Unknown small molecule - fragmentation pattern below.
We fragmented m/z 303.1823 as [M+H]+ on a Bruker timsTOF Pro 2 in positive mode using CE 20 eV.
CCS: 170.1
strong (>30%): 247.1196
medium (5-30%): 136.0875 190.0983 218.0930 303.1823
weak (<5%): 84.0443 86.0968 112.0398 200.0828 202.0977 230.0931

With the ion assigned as [M+H]+, the free molecule has mass 303.1823 - 1.0073 = 302.1750.
Formula: C16H22N4O2, +2.5 ppm, RDBE 8 (one of 16 candidates at 10 ppm).
Top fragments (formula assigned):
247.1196 C12H15N4O2+, loss of butene (C4H8)
230.0931 C12H12N3O2+, loss of C4H11N
218.0930 C11H12N3O2+, loss of C5H11N
190.0983 C10H12N3O+, loss of C6H11NO
136.0875 C7H10N3+, loss of C9H13NO2
86.0968 C5H12N+, loss of C11H11N3O2
The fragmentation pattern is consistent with CC(C)(C)N1CC(C(=O)Nc2nccnc2C2CC2)CC1=O, formula C16H22N4O2.
